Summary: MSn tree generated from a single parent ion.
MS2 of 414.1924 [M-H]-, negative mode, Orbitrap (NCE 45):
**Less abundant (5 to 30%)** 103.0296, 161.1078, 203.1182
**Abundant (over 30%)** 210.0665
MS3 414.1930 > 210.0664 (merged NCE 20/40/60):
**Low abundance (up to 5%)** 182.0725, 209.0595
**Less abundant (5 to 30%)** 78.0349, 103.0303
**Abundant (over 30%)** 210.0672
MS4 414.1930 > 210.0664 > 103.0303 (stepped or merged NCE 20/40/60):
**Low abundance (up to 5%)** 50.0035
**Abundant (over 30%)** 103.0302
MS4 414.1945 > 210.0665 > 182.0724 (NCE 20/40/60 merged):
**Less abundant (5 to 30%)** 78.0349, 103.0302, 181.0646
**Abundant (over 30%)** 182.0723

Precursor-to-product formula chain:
C24H24N5O2- -(C12H16N2O)-> C12H8N3O- -(C6H5NO)-> C6H3N2-
C24H24N5O2- -(C12H16N2O)-> C12H8N3O- -(CO)-> C11H8N3-
1. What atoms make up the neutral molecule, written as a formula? C24H25N5O2
2. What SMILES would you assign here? CC(=O)N1CC(C)(C)c2ccc(NC(=O)c3cccnc3NCc3ccncc3)cc21
